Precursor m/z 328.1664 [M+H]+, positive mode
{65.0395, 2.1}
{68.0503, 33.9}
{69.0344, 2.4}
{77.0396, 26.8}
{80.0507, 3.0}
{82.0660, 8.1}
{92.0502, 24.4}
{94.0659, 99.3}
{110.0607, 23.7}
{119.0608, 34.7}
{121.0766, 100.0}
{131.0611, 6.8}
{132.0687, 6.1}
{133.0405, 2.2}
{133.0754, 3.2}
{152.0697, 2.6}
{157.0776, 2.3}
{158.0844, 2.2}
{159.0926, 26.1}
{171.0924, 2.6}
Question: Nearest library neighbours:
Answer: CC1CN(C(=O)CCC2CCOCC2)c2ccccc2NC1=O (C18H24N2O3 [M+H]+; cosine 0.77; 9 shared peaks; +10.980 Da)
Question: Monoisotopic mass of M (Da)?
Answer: 327.1583
Question: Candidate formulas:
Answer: C12H27Cl2N5O (-0.4 ppm), C18H21N3O3 (+2.5 ppm), C13H22ClN7O (+5.2 ppm), C18H21F4N (-5.8 ppm), C11H26N3O6P (+9.8 ppm); 36 CHNOPSFCl formulas within 10 ppm
Question: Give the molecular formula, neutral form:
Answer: C18H21N3O3
Question: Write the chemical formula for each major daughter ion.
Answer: 121.0766 C7H9N2+, 119.0608 C7H7N2+, 94.0659 C6H8N+
Question: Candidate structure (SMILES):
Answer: Cc1noc(C)c1CCC(=O)N1CC(C)C(=O)Nc2ccccc21
Question: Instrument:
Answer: Bruker timsTOF Pro 2
Question: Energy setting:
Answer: 60 eV
Question: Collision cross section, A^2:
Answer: 168.1
